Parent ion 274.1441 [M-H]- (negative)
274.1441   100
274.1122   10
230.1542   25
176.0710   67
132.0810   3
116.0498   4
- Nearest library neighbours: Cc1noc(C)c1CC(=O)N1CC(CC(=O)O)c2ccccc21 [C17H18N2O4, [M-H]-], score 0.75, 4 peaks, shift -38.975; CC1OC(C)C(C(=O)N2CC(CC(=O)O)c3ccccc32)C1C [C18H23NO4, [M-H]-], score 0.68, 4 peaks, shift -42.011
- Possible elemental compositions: C11H21F4NO2 (+1.9 ppm), C14H23F2NS (-2.0 ppm), C16H21NO3 (-2.8 ppm); 6 CHNOPSFCl formulas within 5 ppm
- Proposed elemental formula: C16H21NO3
- What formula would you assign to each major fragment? 230.1542 C15H20NO-; 176.0710 C10H10NO2-; 132.0810 C9H10N-; 116.0498 C8H6N-
- Top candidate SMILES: CC(C)(C)CC(=O)N1CC(CC(=O)O)c2ccccc21
- Which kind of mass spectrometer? Orbitrap ID-X
- Collision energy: 20% (normalized)
